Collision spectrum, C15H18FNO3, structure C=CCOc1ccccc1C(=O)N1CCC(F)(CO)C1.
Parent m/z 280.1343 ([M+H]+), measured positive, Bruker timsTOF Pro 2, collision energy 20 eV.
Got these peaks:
small peaks [0-5%]: 100.076 [C5H10NO+], 105.070 [C8H9+], 116.051 [C5H7FNO+], 121.029 [C7H5O2+], 160.114, 239.096 [C12H14FNO3+]
mid-size peaks [5-30%]: 120.082 [C5H11FNO+], 133.029, 133.065 [C9H9O+]
big peaks [30-100%]: 146.062 [C6H9FNO2+], 161.060 [C10H9O2+], 280.135 [C15H19FNO3+]
